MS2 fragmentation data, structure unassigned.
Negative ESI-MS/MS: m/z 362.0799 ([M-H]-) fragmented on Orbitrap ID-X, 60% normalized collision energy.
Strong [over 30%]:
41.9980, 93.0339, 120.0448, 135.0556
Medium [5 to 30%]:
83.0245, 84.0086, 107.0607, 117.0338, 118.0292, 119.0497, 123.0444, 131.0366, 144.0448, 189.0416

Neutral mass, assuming [M-H]-: 362.0799 + 1.0073 = 363.0872 Da.
58 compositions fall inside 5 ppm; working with C16H17N3O5S (-4.7 ppm; RDBE 10).
Explaining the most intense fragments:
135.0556 C7H7N2O-, loss of C9H9NO4S
120.0448 C7H6NO-, loss of C9H10N2O4S
117.0338 C8H5O-, loss of C8H11N3O4S
93.0339 C6H5O-, loss of C10H11N3O4S
41.9980 CNO-, loss of C15H16N2O4S; cyanate
Product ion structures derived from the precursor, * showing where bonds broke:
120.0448 *C(N)c1ccc(O)cc1
93.0339 *c1ccc(O)cc1
Identified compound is cefadroxil; C16H17N3O5S; CC1=C(C(=O)O)N2C(=O)C(NC(=O)C(N)c3ccc(O)cc3)C2SC1
